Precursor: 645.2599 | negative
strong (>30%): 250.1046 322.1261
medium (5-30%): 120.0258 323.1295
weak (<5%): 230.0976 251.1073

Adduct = [2M-H]-
Formula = C17H19F2NO3
Precursor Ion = C34H37F4N2O6-
Fragments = 322.1261 C17H18F2NO3-; 250.1046 C14H14F2NO-; 120.0258 C7H3FN-
Groups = carboxylic acid; amide; benzene ring; aryl fluoride
Name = 3-(1-{bicyclo[3.1.0]hexan-6-yl}-N-[(2,3-difluorophenyl)methyl]formamido)propanoic acid
Smiles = O=C(O)CCN(Cc1cccc(F)c1F)C(=O)C1C2CCCC21
Instrument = Bruker timsTOF Pro 2
Collision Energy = 40 eV
Ccs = 245.7
